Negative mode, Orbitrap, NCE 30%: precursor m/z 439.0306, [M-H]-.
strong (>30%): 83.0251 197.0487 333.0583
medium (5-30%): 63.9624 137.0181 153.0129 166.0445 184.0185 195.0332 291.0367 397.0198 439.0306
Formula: C17H17ClN4O4S2
What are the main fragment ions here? 397.0198 C15H14ClN4O3S2-; 197.0487 C9H10ClN2O-; 195.0332 C9H8ClN2O-; 137.0181 C6H5N2S-; 83.0251 C3H3N2O-
The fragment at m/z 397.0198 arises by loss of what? C2H2O
Annotation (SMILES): Cc1nc(-c2cc(S(=O)(=O)NCC(=O)NCc3ccccc3Cl)c(C)s2)no1
Chemical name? N-[(2-CHLOROPHENYL)METHYL]-2-[2-METHYL-5-(5-METHYL-1,2,4-OXADIAZOL-3-YL)THIOPHENE-3-SULFONAMIDO]ACETAMIDE
